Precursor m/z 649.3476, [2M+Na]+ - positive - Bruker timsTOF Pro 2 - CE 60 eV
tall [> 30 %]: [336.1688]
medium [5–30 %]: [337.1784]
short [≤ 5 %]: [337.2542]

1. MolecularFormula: C18H23N3O2
2. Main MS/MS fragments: 336.1688 C18H23N3NaO2+
